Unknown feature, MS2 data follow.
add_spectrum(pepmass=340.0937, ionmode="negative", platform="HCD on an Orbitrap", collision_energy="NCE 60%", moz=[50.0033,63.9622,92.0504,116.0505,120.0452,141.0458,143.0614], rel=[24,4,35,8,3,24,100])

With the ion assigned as [M-H]-, the free molecule has mass 340.0937 + 1.0073 = 341.1010.
Searched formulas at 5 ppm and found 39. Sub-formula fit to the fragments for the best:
C15H17F2N3O2S +0.1 ppm, 100%
C17H15N3O5 -0.6 ppm, 98%
C10H15N9O3S -2.6 ppm, 100%
Fragments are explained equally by C15H17F2N3O2S and C10H15N9O3S; identified formula C15H17F2N3O2S (+0.1 ppm, RDBE 8).
Fragment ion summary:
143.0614 C9H7N2-, loss of C6H9F2NO2S
141.0458 C9H5N2-, loss of C6H11F2NO2S
92.0504 C6H6N-, loss of C9H10F2N2O2S
63.9622 O2S-, loss of C15H16F2N3
50.0033 C3N-, loss of C12H16F2N2O2S
The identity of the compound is O=S(=O)(NC1CCC(F)(F)CC1)c1cnn(-c2ccccc2)c1, formula C15H17F2N3O2S.
